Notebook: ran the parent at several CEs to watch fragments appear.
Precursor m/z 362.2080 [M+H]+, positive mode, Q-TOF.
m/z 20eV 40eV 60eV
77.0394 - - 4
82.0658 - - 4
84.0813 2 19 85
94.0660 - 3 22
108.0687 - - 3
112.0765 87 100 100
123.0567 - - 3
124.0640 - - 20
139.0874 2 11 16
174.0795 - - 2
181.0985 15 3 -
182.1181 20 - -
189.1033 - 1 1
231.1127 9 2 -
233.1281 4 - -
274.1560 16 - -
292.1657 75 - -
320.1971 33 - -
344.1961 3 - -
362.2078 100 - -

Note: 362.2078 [C19H28N3O4+] is the top peak at low CE, replaced by 112.0765 [C6H10NO+] once the energy is high.
Q: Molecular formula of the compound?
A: C19H27N3O4
Q: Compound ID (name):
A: N-(3-acetamido-4-methoxyphenyl)-1-(2-methylpropanoyl)piperidine-4-carboxamide
Q: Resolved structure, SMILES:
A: CC(C)C(=O)N1CCC(C(=O)Nc2ccc(OC)c(NC(C)=O)c2)CC1
